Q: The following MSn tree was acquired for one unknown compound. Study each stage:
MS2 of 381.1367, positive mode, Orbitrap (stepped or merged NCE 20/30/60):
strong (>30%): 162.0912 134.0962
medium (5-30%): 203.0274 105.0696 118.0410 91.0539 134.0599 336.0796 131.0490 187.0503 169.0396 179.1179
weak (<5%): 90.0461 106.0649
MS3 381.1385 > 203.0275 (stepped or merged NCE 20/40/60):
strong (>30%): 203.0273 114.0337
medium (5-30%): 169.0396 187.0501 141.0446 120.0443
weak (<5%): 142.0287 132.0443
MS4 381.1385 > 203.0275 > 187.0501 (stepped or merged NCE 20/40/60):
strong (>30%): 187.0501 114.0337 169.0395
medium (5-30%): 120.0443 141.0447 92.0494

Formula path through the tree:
C20H21N4O2S+ -(C10H14N2O)-> C10H7N2OS+
- Which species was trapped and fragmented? [M+H]+
- Empirical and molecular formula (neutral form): C20H20N4O2S
- Candidate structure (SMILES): CN(C)C(=O)c1ccc(CNC(=O)c2ncsc2Nc2ccccc2)cc1
